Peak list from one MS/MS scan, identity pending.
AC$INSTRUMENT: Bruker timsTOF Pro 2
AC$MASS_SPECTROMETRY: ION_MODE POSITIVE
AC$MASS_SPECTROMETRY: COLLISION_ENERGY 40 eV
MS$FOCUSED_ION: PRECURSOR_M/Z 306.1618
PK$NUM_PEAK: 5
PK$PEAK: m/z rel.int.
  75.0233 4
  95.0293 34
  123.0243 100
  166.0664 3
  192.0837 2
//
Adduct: [M+H]+
Formula: C16H20FN3O2
Smiles: O=C1CCC(CN2CCN(C(=O)c3cccc(F)c3)CC2)N1
Name: 5-{[4-(3-fluorobenzoyl)piperazin-1-yl]methyl}pyrrolidin-2-one
